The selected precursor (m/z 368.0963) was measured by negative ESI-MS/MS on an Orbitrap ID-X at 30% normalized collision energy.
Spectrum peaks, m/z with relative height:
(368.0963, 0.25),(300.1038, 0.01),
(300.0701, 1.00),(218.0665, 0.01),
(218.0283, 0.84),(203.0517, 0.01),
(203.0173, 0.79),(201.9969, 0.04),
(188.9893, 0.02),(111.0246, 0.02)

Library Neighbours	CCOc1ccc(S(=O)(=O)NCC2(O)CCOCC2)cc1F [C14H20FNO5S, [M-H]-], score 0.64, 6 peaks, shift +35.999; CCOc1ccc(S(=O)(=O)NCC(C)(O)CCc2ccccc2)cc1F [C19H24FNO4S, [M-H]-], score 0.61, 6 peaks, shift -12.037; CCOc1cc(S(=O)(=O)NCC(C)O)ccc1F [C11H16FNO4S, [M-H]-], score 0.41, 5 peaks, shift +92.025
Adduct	[M-H]-
Neutral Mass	369.1046
Candidate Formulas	C11H18F6N3O2P (-1.4 ppm), C17H20FNO5S (-2.8 ppm), C14H22Cl2F5N (-3.7 ppm); 57 CHNOPSFCl formulas within 5 ppm
Formula	C17H20FNO5S
Rdbe	8
Groups	alcohol; sulfonamide; benzene ring; furan; aryl fluoride
Smiles	c1c(S(=O)(=O)NCC(O)(c2ccco2)C2CC2)ccc(OCC)c1F
